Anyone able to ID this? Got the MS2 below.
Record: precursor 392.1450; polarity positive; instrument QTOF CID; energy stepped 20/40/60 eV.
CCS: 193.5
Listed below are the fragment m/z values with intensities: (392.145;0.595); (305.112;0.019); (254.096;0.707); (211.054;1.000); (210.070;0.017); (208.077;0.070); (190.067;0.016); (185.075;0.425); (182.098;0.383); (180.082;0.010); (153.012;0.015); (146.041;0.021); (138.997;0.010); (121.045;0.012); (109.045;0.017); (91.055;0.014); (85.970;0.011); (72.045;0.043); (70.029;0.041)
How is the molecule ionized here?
[M+H]+
Which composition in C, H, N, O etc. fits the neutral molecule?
C19H22FN3O3S
Compound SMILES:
O=C(Nc1ncc(C2CCOCC2)s1)N1CCOCC1c1ccc(F)cc1
